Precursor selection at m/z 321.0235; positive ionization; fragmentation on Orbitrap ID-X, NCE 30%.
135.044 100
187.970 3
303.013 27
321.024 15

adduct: [M+H]+
neutral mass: 320.0160
formula: C14H13BrN2O2
neutral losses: H2O (water) to 303.013
groups: amide, methoxy, benzene ring, pyridine, aryl bromide
smiles: COc1ccccc1C(=O)Nc1ccc(Br)c(C)n1
